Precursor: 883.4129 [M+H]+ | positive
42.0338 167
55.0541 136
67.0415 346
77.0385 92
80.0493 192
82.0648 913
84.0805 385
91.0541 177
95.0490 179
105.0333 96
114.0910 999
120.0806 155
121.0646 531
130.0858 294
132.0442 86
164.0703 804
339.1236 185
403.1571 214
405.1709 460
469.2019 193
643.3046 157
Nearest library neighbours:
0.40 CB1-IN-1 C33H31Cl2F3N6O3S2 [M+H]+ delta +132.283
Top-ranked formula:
C49H54N8O8
Degrees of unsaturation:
27
Based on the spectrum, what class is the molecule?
Naphthopyrans
2D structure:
COCC1CC(c2ncc(-c3ccc4c(c3)COc3cc5c(ccc6[nH]c(C7CCC(C)N7C(=O)C(NC(=O)OC)C(C)C)nc65)cc3-4)[nH]2)N(C(=O)C(NC(=O)OC)c2ccccc2)C1
Compound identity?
Velpatasvir
Which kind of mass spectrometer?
Orbitrap ID-X, MSn scans merged into one pseudo-MS2
Which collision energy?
stepped or merged NCE 20/40/45/60
